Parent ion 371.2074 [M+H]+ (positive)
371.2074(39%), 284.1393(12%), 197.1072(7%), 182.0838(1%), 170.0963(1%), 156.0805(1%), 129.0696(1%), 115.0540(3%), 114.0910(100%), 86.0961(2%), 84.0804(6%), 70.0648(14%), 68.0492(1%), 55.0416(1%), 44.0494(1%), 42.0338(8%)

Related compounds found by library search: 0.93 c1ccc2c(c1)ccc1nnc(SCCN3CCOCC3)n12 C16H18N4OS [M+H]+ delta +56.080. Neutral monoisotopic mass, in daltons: 370.2005. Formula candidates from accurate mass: C20H26N4O3 (-1.0 ppm), C16H30F3N2O2P (+1.1 ppm), C20H29ClF2N2 (+3.8 ppm); 27 CHNOPSFCl formulas within 5 ppm. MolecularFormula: C20H26N4O3. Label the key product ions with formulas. 284.1393 C16H18N3O2+, 197.1072 C13H13N2+, 115.0540 C9H7+, 114.0910 C6H12NO+, 84.0804 C5H10N+, 70.0648 C4H8N+, 42.0338 C2H4N+. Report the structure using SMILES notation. Cn1cc(C2CN(C(=O)OCCN3CCOCC3)Cc3ccccc32)cn1. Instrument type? Orbitrap ID-X, MSn scans merged into one pseudo-MS2. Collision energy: stepped or merged NCE 20/30/40/60.
